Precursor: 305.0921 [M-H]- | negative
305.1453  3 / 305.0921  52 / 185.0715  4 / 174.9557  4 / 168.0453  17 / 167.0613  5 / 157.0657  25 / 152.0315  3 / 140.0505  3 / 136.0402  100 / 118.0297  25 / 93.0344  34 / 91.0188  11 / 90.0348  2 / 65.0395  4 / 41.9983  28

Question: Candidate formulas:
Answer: C11H11FN8O2 (+1.6 ppm), C18H14N2O3 (-3.5 ppm), C9H21F2N2O3PS (+5.0 ppm); 27 CHNOPSFCl formulas within 5 ppm
Question: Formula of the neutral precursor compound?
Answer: C18H14N2O3
Question: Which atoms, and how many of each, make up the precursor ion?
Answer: C18H13N2O3-
Question: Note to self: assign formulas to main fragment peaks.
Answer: 168.0453 C11H6NO-, 136.0402 C7H6NO2-, 118.0297 C7H4NO-, 93.0344 C6H5O-, 41.9983 CNO-
Question: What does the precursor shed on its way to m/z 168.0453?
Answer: C7H7NO2
Question: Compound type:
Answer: Benzenoids > Naphthalenes > Naphthols and derivatives
Question: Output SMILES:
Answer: O=C(NN=Cc1c(O)ccc2ccccc12)c1ccccc1O
Question: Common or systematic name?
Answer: HNASH
Question: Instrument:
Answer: Orbitrap ID-X, MSn scans merged into one pseudo-MS2
Question: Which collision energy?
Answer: NCE 20/30/40/60 merged
